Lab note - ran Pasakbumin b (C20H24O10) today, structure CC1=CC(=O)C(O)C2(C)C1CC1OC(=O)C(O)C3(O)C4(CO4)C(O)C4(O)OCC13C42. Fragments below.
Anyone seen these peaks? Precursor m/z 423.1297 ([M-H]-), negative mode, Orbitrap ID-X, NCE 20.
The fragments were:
s (above 30% of base peak)	301.109 313.109 331.119
m (5-30%)	285.114 341.104 343.119 375.109 387.110
